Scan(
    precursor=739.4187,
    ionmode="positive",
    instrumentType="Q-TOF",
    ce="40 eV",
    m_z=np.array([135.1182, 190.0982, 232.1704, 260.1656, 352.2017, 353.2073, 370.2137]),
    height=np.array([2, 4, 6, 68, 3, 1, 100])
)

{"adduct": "[2M+H]+", "neutral_mass": "369.2052", "formula": "C21H27N3O3", "smiles": "O=C(Nc1cnccc1O)C1CCCN1C(=O)C12CC3CC(CC(C3)C1)C2"}
